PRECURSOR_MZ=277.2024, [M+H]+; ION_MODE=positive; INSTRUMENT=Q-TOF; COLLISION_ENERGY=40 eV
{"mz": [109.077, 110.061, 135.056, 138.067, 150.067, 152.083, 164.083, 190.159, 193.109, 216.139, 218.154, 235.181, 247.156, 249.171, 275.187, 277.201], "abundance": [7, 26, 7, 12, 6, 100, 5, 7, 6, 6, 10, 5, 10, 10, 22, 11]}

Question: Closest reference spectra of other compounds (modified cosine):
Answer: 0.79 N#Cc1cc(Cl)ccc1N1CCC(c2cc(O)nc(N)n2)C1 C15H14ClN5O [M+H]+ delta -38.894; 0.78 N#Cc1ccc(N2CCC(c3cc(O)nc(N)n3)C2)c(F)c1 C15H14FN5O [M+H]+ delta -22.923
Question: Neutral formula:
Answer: C15H24N4O
Question: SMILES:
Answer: Nc1nc(O)cc(C2CCN(CCCC3CCC3)C2)n1
